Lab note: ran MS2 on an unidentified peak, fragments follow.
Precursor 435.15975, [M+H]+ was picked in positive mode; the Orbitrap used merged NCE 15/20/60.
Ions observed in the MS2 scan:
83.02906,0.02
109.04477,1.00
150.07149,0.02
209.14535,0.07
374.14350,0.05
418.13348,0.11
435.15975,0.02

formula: C21H24ClFN4O3
smiles: CC1CN(Cc2ccc(F)cc2)CCN1C(=O)COc1ccc(Cl)cc1NC(N)=O
